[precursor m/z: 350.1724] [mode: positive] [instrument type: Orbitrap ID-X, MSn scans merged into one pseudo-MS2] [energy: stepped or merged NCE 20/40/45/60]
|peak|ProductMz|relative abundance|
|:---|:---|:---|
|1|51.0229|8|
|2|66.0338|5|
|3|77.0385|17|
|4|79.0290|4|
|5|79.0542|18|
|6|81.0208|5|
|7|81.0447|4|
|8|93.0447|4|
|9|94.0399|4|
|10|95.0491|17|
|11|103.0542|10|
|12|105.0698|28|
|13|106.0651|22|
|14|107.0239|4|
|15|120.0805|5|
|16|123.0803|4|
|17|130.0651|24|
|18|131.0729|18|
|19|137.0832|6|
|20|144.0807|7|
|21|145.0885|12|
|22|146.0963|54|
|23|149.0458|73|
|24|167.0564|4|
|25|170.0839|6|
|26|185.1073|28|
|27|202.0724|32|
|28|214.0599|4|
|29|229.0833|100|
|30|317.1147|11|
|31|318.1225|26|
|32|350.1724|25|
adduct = [M+H]+
formula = C18H19N7O
diagnostic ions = 77.0385 = phenyl
smiles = Cn1ncc2c(=O)[nH]c(Nc3cnn(-c4cc(C)ccc4C)c3C)nc21
